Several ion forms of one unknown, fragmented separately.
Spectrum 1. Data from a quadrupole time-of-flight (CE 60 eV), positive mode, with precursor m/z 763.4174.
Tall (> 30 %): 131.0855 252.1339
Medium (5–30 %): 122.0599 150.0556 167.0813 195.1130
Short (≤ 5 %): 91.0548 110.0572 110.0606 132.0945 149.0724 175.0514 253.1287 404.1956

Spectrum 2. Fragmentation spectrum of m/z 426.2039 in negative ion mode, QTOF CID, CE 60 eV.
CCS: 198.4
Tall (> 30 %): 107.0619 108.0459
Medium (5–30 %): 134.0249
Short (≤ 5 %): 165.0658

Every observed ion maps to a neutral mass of 381.2051 from 763.4174 as [2M+H]+, 381.2057 from 426.2039 as [M+HCOO]-.
- What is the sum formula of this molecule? C22H27N3O3
- What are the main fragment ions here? from the [2M+H]+ precursor, 252.1339 C12H18N3O3+, 195.1130 C10H15N2O2+, 167.0813 C8H11N2O2+, 150.0556 C8H8NO2+, 131.0855 C10H11+
- What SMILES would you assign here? CCCNC(=O)Nc1cccc(OCC(=O)NC2CCCc3ccccc32)c1
